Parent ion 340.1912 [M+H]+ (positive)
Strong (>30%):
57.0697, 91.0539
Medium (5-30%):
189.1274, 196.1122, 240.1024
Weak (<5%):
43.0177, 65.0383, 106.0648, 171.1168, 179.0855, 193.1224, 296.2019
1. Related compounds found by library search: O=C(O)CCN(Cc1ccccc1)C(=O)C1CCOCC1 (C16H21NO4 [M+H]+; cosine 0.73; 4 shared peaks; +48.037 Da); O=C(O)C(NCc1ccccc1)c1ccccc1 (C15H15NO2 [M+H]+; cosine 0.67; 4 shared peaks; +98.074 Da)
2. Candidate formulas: C14H31ClN3O2P (-0.9 ppm), C21H25NO3 (+1.4 ppm), C15H31Cl2N3O (-1.5 ppm), C11H23F2N7O3 (+2.6 ppm), C11H26FN7O2S (-4.0 ppm); 14 CHNOPSFCl formulas within 5 ppm
3. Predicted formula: C21H25NO3
4. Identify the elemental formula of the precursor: C21H26NO3+
5. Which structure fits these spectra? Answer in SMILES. c1ccccc1COC(=O)NC(CC(=O)C(C)(C)C)c1ccccc1
6. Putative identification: benzyl 4,4-dimethyl-3-oxo-1-phenylpentylcarbamate
7. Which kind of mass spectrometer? Orbitrap ID-X
8. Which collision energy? NCE 15/20/60 merged
